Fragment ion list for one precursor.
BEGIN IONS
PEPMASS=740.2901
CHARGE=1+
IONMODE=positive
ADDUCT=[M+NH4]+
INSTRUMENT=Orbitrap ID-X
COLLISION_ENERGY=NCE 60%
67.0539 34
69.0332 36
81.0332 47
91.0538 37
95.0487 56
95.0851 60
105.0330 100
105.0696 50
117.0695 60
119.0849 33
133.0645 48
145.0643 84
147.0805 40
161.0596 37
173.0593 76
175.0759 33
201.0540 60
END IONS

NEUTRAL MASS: 722.2575
PRECURSOR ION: C38H46NO14+
FORMULA: C38H42O14
RDBE: 18
CLASS: Organic acids and derivatives > Carboxylic acids and derivatives
SMILES: C=C1C(OC(=O)c2ccccc2)C(O)C(=O)C(C)(C)C2OC2C(C)C(=O)C2(OC(C)=O)C(C1OC(=O)c1ccccc1)C(OC(C)=O)C(C)(O)C2O
NAME: Kansuinine B
